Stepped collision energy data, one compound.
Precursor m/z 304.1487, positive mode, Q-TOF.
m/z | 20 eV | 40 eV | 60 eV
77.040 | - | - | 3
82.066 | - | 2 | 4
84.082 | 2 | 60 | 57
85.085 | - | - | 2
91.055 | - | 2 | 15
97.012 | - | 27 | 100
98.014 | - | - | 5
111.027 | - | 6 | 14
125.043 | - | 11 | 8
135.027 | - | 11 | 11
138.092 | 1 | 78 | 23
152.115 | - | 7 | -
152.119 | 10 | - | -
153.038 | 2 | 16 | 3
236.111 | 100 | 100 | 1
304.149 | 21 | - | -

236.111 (C13H18NOS+) rules the low-energy spectrum, and 97.012 (C5H5S+) rules the high-energy one.
{"adduct": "[M+H]+", "fragments": "236.111 C13H18NOS+; 153.038 C8H9OS+; 152.119 C8H14N3+; 138.092 C8H12NO+; 135.027 C8H7S+; 125.043 C7H9S+; 111.027 C6H7S+; 97.012 C5H5S+", "formula": "C16H21N3OS", "smiles": "O=C(CCCc1cccs1)N1CCCC1Cn1cccn1"}
